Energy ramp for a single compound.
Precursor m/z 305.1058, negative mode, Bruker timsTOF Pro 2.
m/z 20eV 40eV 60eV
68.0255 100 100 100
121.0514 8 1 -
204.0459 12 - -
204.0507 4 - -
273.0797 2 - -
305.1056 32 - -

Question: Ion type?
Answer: [M-H]-
Question: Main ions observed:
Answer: 68.0255 C2H2N3-
Question: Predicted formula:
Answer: C14H15FN4O3
Question: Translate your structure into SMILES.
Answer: c1(C(NC(=O)C(C)n2cncn2)C(=O)OC)ccccc1F
